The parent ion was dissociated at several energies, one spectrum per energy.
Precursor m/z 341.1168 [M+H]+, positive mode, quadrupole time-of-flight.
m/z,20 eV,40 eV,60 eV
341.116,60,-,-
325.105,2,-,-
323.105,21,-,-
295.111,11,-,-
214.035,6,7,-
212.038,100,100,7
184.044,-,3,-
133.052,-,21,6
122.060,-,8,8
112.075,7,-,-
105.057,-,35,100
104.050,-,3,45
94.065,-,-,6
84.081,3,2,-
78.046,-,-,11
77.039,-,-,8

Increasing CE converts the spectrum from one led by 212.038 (C9H10NO3S+) to one led by 105.057 (C7H7N+).
1. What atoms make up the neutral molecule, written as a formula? C15H20N2O5S
2. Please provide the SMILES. Cc1ccc(C(=O)N2CCCC(C(=O)O)C2)cc1NS(C)(=O)=O
